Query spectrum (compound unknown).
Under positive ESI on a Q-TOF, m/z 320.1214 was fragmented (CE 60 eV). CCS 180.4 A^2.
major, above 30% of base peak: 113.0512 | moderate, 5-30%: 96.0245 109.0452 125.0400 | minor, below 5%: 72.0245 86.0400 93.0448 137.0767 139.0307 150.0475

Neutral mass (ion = [M+H]+): 320.1214 - 1.0073 = 319.1141 Da.
Within 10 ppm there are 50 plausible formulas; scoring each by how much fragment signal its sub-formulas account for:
C13H16F3N3O3 -0.8 ppm, 100%
C16H15F2N3O2 +2.8 ppm, 100%
C11H16ClF2N7 +5.5 ppm, 100%
Tie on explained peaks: C16H15F2N3O2 vs C13H16F3N3O3. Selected C16H15F2N3O2 at +2.8 ppm, RDBE 10.
Explained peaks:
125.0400 C7H6FO+, loss of C9H10FN3O
113.0512 C5H6FN2+, loss of C11H10FNO2
109.0452 C7H6F+, loss of C9H10FN3O2; fluorobenzyl
96.0245 C5H3FN+, loss of C11H13FN2O2
93.0448 C5H5N2+, loss of C11H11F2NO2
Annotation: c1cc2c(cc1F)OCCCC2NC(=O)Nc1ccncc1F, C16H15F2N3O2
